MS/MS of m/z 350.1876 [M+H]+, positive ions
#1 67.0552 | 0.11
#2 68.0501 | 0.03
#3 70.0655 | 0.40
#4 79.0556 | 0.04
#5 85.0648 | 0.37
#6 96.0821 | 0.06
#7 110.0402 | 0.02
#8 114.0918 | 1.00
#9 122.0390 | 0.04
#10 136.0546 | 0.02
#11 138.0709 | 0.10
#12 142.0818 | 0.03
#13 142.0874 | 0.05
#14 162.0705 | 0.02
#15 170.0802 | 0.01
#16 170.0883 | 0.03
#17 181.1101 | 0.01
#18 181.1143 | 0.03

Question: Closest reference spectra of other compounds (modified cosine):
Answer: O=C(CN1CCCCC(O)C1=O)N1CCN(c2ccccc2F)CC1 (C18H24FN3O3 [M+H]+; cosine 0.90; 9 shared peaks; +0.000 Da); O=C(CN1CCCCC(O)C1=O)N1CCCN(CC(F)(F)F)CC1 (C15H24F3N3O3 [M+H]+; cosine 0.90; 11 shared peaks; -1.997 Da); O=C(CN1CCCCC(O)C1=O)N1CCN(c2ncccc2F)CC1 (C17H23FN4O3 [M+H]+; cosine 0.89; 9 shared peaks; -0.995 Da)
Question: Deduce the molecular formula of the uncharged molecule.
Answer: C18H24FN3O3
Question: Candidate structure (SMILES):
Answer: O=C(CN1CCCCC(O)C1=O)N1CCN(c2ccc(F)cc2)CC1
Question: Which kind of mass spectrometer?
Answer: Bruker timsTOF Pro 2
Question: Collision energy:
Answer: 60 eV
Question: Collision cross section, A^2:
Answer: 261.2
